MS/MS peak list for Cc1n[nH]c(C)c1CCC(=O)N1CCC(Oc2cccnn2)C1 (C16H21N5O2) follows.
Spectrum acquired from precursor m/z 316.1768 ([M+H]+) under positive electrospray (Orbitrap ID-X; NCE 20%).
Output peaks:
mz 151.0867 abund 100,
mz 70.0651 abund 100,
mz 316.1771 abund 81,
mz 220.1447 abund 66,
mz 109.0762 abund 9,
mz 166.0977 abund 8,
mz 97.0397 abund 5,
mz 149.0711 abund 4,
mz 238.1419 abund 2
